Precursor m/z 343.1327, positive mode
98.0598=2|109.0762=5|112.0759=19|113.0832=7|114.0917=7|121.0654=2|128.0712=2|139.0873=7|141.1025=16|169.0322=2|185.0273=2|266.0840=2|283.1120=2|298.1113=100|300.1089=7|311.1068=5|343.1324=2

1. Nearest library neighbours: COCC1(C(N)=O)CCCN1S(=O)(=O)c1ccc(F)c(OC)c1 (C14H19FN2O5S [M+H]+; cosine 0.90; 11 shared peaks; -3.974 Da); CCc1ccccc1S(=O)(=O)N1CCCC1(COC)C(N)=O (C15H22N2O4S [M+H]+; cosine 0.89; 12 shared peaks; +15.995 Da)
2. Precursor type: [M+H]+
3. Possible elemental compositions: C15H22N2O5S (+1.4 ppm), C18H19ClN4O (+2.0 ppm), C17H19N4O2P (+2.5 ppm), C11H22N2O10 (-5.9 ppm), C15H29Cl2O2P (-8.2 ppm); 75 CHNOPSFCl formulas within 10 ppm
4. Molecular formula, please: C15H22N2O5S
5. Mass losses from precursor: CH3NO (formamide (or NH3 + CO)) to 298.1113
6. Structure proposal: COCc1cccc(S(=O)(=O)N2CCCC2(COC)C(N)=O)c1
7. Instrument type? Bruker timsTOF Pro 2
8. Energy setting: 20 eV
9. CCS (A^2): 174.9
